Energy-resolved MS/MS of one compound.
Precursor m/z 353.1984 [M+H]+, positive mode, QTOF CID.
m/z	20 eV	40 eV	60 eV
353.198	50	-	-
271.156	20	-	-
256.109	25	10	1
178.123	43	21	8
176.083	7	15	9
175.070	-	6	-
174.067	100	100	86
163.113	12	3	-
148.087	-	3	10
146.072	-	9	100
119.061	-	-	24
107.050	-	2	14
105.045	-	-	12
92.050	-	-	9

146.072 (C8H8N3+) becomes the base peak at high energy, while 174.067 (C9H8N3O+) holds that role at low energy.
For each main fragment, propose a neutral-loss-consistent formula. 271.156 C15H19N4O+; 178.123 C11H16NO+; 176.083 C9H10N3O+; 174.067 C9H8N3O+; 163.113 C11H15O+; 146.072 C8H8N3+; 107.050 C7H7O+. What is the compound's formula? C20H24N4O2. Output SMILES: Cc1ccc(C2CC(C)CCN2C(=O)c2cnc3c(c2)c(C)nn3C)o1.
